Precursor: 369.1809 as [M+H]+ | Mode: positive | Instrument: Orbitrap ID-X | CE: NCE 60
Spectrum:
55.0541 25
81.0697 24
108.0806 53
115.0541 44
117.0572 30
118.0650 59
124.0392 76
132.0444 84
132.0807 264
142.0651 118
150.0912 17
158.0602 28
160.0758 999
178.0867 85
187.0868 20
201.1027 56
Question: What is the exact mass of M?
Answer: 368.1736
Question: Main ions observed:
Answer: 178.0867 C10H12NO2+; 160.0758 C10H10NO+; 142.0651 C10H8N+; 132.0807 C9H10N+; 132.0444 C8H6NO+
Question: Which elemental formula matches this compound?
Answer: C21H24N2O4
Question: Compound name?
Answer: Mitraphylline
Question: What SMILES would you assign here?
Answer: COC(=O)C1=COC(C)C2CN3CCC4(C(=O)Nc5ccccc54)C3CC12
Question: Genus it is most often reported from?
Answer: Uncaria
